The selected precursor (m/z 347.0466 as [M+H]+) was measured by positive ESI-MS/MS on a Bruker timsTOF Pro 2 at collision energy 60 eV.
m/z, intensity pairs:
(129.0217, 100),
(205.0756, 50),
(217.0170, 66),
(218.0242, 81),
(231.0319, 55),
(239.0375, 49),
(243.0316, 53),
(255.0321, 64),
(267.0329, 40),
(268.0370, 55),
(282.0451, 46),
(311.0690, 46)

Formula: C16H12Cl2N4O
Smiles: Cn1ncc(Cl)c1C=C1CCn2c1nc1cc(Cl)ccc1c2=O
